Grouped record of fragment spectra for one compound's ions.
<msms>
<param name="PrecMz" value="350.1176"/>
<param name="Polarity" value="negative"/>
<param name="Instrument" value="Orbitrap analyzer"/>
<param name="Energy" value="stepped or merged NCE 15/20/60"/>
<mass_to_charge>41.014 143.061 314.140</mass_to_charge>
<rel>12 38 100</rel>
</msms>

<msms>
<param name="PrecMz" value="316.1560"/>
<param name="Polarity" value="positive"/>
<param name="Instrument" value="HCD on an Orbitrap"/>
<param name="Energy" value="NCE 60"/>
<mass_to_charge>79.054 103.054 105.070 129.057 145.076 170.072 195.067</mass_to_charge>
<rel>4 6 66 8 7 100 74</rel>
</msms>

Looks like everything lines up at 315.1482 from 350.1176 as [M+Cl]-, 315.1487 from 316.1560 as [M+H]+ neutral.
FORMULA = C19H17N5
FRAGMENTS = from the [M+H]+ precursor, 195.067 C11H7N4+; 170.072 C10H8N3+; 145.076 C9H9N2+; 129.057 C9H7N+; 105.070 C8H9+
SMILES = CC(N=C(NC#N)Nc1cccc2ncccc12)c1ccccc1
